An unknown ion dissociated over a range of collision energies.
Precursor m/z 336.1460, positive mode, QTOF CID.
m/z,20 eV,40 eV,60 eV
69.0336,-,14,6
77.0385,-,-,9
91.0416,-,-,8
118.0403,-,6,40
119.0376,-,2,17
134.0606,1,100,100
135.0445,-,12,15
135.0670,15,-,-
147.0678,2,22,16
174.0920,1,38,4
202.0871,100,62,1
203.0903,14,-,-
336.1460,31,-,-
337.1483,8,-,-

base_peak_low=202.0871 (C12H12NO2+); base_peak_high=134.0606 (C8H8NO+)
Question: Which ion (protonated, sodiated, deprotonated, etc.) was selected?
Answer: [M+H]+
Question: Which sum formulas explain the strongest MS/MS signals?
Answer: 202.0871 C12H12NO2+, 174.0920 C11H12NO+, 147.0678 C7H7N4+, 135.0670 C6H7N4+, 134.0606 C8H8NO+, 118.0403 C6H4N3+
Question: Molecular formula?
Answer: C18H17N5O2
Question: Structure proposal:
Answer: n1cnc2[nH]ccc2c1NCCc1coc(-c2ccc(OC)cc2)n1
